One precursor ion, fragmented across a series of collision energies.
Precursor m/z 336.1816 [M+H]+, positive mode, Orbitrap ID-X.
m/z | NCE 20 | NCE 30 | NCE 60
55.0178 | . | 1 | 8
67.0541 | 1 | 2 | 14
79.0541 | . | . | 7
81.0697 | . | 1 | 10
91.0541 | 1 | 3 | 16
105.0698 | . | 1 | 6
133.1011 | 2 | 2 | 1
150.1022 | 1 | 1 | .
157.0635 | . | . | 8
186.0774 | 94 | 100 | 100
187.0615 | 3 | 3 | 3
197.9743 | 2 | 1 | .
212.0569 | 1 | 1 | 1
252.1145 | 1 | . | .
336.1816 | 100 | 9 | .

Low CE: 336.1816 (C19H22N5O+) most intense. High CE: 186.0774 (C9H8N5+) most intense.
FORMULA	C19H21N5O
SMILES	c1cnc(-n2cccn2)c(-c2noc(C3CC3C3CCCCC3)n2)c1
